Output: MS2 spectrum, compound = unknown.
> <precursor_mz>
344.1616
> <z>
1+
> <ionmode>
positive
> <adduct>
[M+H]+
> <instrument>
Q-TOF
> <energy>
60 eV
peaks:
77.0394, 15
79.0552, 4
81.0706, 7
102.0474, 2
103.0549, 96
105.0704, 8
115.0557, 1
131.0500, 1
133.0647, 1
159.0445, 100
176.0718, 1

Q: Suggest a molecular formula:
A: C18H21N3O4
Q: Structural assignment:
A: Cc1cccc2cc(C(=O)NC3CCC(C(=O)NC(N)=O)CC3)oc12
